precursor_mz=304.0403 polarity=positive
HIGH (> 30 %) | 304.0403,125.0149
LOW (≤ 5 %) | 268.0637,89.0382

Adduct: [M+H]+
Formula: C15H11Cl2N3
Precursor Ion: C15H12Cl2N3+
Fragments: 125.0149 C7H6Cl+
Smiles: Clc1ccc(CNc2ncnc3ccc(Cl)cc23)cc1
Instrument: Orbitrap ID-X
Collision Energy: NCE 20/45/60 merged
